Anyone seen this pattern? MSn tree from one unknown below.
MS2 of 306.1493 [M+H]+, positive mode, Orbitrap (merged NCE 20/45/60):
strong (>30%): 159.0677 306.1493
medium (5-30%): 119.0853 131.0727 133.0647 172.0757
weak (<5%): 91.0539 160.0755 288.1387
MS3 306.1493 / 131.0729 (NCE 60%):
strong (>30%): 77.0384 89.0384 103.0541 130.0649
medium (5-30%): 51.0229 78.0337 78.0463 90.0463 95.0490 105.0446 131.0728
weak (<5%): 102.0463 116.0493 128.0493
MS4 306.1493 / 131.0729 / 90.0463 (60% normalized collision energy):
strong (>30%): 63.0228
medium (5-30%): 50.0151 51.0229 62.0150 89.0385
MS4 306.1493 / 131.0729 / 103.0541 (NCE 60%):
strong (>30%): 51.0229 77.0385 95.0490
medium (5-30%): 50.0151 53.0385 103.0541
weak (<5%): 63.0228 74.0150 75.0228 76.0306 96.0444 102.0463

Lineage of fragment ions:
C20H20NO2+, minus C11H11O2 gives C9H9N+, minus C2H3N gives C7H6+
C20H20NO2+, minus C11H11O2 gives C9H9N+, minus CH2N gives C8H7+
{"formula": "C20H19NO2", "smiles": "Cc1ccc2cccc(OCC(=O)c3ccc(C)c(C)c3)c2n1"}
